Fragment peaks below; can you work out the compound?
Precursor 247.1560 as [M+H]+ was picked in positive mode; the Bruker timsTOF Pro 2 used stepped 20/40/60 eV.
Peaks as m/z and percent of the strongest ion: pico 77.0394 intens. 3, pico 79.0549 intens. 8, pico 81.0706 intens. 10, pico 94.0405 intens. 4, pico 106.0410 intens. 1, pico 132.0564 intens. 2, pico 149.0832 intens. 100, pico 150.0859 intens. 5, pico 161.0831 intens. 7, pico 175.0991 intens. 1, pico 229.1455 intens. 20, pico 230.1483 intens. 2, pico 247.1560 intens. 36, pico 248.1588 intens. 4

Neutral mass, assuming [M+H]+: 247.1560 - 1.0073 = 246.1487 Da.
Candidates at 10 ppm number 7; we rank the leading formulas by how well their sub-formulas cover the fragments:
C10H19FN4O2 -2.0 ppm, 93%
C13H18N4O +2.7 ppm, 93%
C11H23N2O2P -4.0 ppm, 92%
C12H23ClN2O -4.7 ppm, 87%
Candidate C13H18N4O preferred (+2.7 ppm, RDBE 7); candidates such as C10H19FN4O2 achieve the same coverage only with more heteroatom kinds.
Fragment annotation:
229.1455 C13H17N4+, loss of water (H2O)
161.0831 C8H9N4+, loss of C5H10O
149.0832 C7H9N4+, loss of C6H10O
81.0706 C6H9+, loss of C7H10N4O
79.0549 C6H7+, loss of C7H12N4O
77.0394 C6H5+, loss of C7H14N4O
Fragments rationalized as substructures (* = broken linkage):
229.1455 *CC1(C(C)Nc2cc(C#N)nc(CC)n2)CC1
149.0832 *Nc1cc(C#N)nc(CC)n1
81.0706 *CC1(C(*)C)CC1
79.0549 *CC1(C(*)C)CC1
Conclusion: 2-ethyl-6-({1-[1-(hydroxymethyl)cyclopropyl]ethyl}amino)pyrimidine-4-carbonitrile, C13H18N4O, CCc1nc(C#N)cc(NC(C)C2(CO)CC2)n1.
